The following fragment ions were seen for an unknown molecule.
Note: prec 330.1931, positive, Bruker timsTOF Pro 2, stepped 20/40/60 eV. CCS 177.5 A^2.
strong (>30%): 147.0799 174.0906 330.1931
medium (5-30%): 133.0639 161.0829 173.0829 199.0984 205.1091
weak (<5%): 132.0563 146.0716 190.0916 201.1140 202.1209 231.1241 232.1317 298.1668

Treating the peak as [M+H]+ leaves a neutral of 330.1931 - 1.0073 = 329.1858 Da.
Formula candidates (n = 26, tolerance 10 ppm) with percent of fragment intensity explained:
C17H23N5O2 +2.0 ppm, 99%
C15H28N3O3P -3.1 ppm, 70%
C12H21F2N9 -9.0 ppm, 75%
C15H22F3N5 +9.4 ppm, 80%
Checked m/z 298.1668 again - fits C16H20N5O+ under C17H23N5O2, nothing fits under C15H22F3N5.
best_formula=C17H23N5O2 ppm_error=+2.0 rdbe=9
Fragment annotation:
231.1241 C12H15N4O+, loss of C5H9NO
205.1091 C10H13N4O+, loss of C7H11NO
201.1140 C11H13N4+, loss of C6H11NO2
199.0984 C11H11N4+, loss of C6H13NO2
173.0829 C9H9N4+, loss of C8H15NO2
161.0829 C8H9N4+, loss of C9H15NO2
133.0639 C9H9O+, loss of C8H15N5O
What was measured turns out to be COC1CC(C(=O)N2CCCC2)N(c2ccnc3c2cnn3C)C1, i.e. C17H23N5O2.
Isomers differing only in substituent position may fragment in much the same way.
